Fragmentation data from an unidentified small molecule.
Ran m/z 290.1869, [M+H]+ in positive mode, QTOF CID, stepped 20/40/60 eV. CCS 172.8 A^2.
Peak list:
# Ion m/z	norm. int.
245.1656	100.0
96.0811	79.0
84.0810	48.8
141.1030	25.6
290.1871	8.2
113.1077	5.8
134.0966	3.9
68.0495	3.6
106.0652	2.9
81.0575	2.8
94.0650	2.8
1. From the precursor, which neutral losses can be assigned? CH3NO (formamide (or NH3 + CO)) to 245.1656
2. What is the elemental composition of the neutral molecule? C16H23N3O2
3. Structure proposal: C(C)c1ccc(NC(=O)CN2CCCCC2C(N)=O)cc1
